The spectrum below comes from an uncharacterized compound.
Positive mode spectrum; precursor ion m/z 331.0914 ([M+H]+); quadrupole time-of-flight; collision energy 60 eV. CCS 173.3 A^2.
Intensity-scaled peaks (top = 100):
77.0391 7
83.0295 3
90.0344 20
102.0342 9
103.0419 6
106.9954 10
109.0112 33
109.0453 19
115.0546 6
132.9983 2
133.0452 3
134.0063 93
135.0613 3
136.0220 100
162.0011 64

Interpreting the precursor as [M+H]+ gives M = 331.0914 - 1.0073, i.e. 330.0841 Da.
Candidate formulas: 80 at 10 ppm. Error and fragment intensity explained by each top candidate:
C17H15FN2O2S +0.9 ppm, 100%
C10H15FN8S2 -1.2 ppm, 100%
C14H13F3N2O4 +4.2 ppm, 100%
On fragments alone C17H15FN2O2S and C10H15FN8S2 are a draw. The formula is C17H15FN2O2S (+0.9 ppm, RDBE 11).
Consistent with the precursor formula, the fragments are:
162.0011 C8H4NOS+, loss of C9H12FNO
136.0220 C7H6NS+, loss of C10H10FNO2
134.0063 C7H4NS+, loss of C10H12FNO2
109.0453 C7H6F+, loss of C10H10N2O2S; fluorobenzyl
77.0391 C6H5+, loss of C11H11FN2O2S; phenyl
Structural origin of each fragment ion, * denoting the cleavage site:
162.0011 *C(=O)c1snc2ccccc12
136.0220 *c1snc2ccccc12
134.0063 *c1snc2ccccc12
109.0453 *Cc1cccc(F)c1
Spectrum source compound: O=C(NC(CO)Cc1cccc(F)c1)c1snc2ccccc12, C17H15FN2O2S.
